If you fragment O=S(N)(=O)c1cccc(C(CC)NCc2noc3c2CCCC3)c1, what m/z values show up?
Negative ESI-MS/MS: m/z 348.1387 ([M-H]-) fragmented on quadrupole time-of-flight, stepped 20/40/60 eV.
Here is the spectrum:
- 348.139,"1000" (C17H22N3O3S-)
- 182.028,"976" (C8H8NO2S-)
- 225.070,"632" (C10H13N2O2S-)
- 197.052,"255" (C9H11NO2S-)
- 118.067,"182" (C8H8N-)
- 122.061,"147" (C7H8NO-)
- 223.055,"107"
- 79.982,"39" (H2NO2S-)
- 134.097,"38" (C9H12N-)
CCS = 180.3
